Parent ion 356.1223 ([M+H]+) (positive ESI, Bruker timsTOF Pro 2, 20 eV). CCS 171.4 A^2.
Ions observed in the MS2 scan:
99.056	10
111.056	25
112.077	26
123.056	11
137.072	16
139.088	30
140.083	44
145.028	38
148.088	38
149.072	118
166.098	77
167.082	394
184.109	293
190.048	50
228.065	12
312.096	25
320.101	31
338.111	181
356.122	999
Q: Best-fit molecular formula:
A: C16H16F3N3O3
Q: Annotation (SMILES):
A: Cn1cc(OC2COCC2NC(=O)Cc2cc(F)c(F)cc2F)cn1
Q: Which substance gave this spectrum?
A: N-[(3S,4S)-4-[(1-methyl-1H-pyrazol-4-yl)oxy]oxolan-3-yl]-2-(2,4,5-trifluorophenyl)acetamide
